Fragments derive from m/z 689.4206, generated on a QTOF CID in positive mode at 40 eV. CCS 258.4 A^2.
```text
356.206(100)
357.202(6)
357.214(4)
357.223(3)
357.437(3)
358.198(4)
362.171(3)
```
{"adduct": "[2M+Na]+", "formula": "C17H27N5O2", "precursor_ion": "C34H54N10NaO4+", "fragments": "356.206 C17H27N5NaO2+", "rdbe": "7"}
